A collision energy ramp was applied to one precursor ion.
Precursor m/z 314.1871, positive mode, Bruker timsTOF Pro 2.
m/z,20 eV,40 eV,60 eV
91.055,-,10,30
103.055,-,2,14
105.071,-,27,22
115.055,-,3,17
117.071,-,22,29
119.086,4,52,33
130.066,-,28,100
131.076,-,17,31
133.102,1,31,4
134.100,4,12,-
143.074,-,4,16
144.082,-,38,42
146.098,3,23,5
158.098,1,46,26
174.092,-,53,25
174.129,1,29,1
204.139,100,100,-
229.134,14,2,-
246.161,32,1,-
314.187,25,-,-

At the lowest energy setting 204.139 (C13H18NO+) is the base peak; at the highest, 130.066 (C9H8N+) is.
1. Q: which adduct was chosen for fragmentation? [M+H]+
2. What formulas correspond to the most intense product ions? 246.161 C14H20N3O+, 204.139 C13H18NO+, 174.129 C12H16N+, 174.092 C11H12NO+, 158.098 C11H12N+, 146.098 C10H12N+, 144.082 C10H10N+, 143.074 C10H9N+
3. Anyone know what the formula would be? C18H23N3O2
4. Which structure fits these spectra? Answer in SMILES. CCc1ccc(C2CN(Cc3noc(C4CC4)n3)CCO2)cc1
